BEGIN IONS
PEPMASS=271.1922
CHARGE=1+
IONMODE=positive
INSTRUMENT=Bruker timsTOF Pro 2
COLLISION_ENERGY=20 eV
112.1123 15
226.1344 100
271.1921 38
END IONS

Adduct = [M+H]+
Neutral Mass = 270.1844
Formula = C16H22N4
Fragments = 226.1344 C14H16N3+; 112.1123 C7H14N+
Groups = tertiary amine; benzene ring; pyrimidine
Smiles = Cc1ccc2ncnc(NC3CCCC3N(C)C)c2c1
Name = (1S,2S)-N1,N1-dimethyl-N2-(6-methylquinazolin-4-yl)cyclopentane-1,2-diamine
